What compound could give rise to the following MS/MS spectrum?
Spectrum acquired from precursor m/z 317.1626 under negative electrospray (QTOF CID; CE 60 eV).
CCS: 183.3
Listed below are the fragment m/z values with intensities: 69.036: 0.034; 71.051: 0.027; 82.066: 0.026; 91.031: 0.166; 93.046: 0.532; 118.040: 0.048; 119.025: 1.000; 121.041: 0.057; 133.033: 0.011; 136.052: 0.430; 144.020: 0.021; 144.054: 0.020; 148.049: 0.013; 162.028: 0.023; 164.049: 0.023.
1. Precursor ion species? [M-H]-
2. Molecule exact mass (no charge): 318.1692
3. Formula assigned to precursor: C16H21N4O3-
4. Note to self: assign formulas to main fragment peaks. 136.052 C6H6N3O-; 121.041 C6H5N2O-; 119.025 C6H3N2O-; 118.040 C6H4N3-; 93.046 C5H5N2-; 91.031 C5H3N2-; 69.036 C4H5O-
5. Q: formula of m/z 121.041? C6H5N2O-
6. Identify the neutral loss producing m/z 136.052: C10H15NO2
7. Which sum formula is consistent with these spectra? C16H22N4O3
8. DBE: 8
9. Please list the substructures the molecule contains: amide; urea; pyridine; piperidine
10. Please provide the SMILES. NC(=O)c1ccc(NC(=O)N2CCCC(OCC3CC3)C2)cn1
11. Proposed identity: 5-{[3-(cyclopropylmethoxy)piperidine-1-carbonyl]amino}pyridine-2-carboxamide
